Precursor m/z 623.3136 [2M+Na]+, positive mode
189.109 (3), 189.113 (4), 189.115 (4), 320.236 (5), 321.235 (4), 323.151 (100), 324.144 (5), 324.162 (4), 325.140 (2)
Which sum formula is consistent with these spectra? C13H24N4O2S. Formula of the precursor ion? C26H48N8NaO4S2+. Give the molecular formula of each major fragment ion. 323.151 C13H24N4NaO2S+. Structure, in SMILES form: CCC(CC)S(=O)(=O)NCc1nnc(C2CCC2)n1C. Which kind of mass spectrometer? Bruker timsTOF Pro 2. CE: 40 eV. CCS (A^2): 246.1.
